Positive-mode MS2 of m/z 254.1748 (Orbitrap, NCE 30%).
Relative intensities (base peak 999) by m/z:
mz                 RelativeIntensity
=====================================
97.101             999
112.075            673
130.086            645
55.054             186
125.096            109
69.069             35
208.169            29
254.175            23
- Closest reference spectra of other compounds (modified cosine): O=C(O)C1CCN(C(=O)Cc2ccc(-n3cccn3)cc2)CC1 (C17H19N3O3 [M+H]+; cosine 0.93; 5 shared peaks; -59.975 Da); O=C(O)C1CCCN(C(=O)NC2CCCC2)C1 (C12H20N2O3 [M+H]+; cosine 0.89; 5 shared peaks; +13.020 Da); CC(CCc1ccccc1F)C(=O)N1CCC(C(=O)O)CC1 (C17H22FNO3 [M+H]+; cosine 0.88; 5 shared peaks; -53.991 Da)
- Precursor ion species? [M+H]+
- State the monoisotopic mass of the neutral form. 253.1678
- Which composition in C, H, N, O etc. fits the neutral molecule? C14H23NO3
- Report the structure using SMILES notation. O=C(O)C1CCC(NC(=O)C2CCCCCC2)C1
